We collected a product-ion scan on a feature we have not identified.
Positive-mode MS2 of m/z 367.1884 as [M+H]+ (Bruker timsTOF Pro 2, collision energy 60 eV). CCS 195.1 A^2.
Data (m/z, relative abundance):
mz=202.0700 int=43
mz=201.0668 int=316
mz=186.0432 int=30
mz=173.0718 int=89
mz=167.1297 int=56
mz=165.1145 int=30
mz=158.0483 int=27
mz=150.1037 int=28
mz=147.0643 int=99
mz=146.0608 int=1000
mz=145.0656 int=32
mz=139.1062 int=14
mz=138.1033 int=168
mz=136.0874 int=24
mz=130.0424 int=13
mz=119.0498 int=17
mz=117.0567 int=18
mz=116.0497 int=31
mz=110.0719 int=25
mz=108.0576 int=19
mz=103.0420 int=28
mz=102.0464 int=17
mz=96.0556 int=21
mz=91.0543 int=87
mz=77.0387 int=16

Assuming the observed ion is [M+H]+, M is 367.1884 - 1.0073 = 366.1811 Da.
Candidate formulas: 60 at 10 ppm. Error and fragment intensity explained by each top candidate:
C16H23FN6O3 -1.2 ppm, 99%
C10H24FN10O2P +1.6 ppm, 99%
C19H22N6O2 +1.9 ppm, 99%
C14H28FN4O4P -5.7 ppm, 99%
Tie-break: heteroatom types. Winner C19H22N6O2 (+1.9 ppm, RDBE 12); runner-up C16H23FN6O3 needs more element kinds.
Proposed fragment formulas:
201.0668 C11H9N2O2+, loss of C8H14N4
173.0718 C10H9N2O+, loss of C9H14N4O
167.1297 C8H15N4+, loss of C11H8N2O2
138.1033 C7H12N3+, loss of C12H11N3O2
91.0543 C7H7+, loss of C12H16N6O2
Substructure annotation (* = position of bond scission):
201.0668 *C(=O)c1cc(-c2ccc(OC)cc2)n[nH]1
173.0718 *c1cc(-c2ccc(OC)cc2)n[nH]1
167.1297 *N1CCCC(c2n[nH]c(C)n2)C1
Output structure COc1ccc(-c2cc(C(=O)N3CCCC(c4n[nH]c(C)n4)C3)[nH]n2)cc1, formula C19H22N6O2.
